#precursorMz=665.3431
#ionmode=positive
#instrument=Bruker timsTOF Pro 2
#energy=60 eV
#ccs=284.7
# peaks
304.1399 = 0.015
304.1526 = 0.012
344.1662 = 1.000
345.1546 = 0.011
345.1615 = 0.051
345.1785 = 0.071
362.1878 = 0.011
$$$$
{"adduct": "[2M+Na]+", "formula": "C16H21F2N5", "fragments": "344.1662 C16H21F2N5Na+", "groups": "piperidine", "smiles": "FC(F)c1nnc2ccc(N3CCCCC3CC3CCC3)nn12"}
